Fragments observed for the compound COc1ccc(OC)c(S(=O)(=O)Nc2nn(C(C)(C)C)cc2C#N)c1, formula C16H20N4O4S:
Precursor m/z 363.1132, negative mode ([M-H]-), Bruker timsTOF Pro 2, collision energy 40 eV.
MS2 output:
90.0105 100.0 (C4N3-); 106.0287 20.4; 135.0459 15.7 (C8H7O2-); 137.0614 26.8 (C8H9O2-); 184.0275 33.5; 185.0463 15.1
201.0231 94.9 (C8H9O4S-); 212.0346 36.5; 213.0416 40.2; 227.0572 11.4; 228.0636 11.0; 242.0818 20.0
260.0012 31.5; 269.1048 53.6; 275.0243 52.0 (C11H7N4O3S-); 277.0045 59.3; 292.0266 10.9 (C11H8N4O4S-); 307.0515 91.0 (C12H11N4O4S-)
333.0661 36.3 (C14H13N4O4S-); 363.1135 10.6 (C16H19N4O4S-)
Collision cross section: 183.9
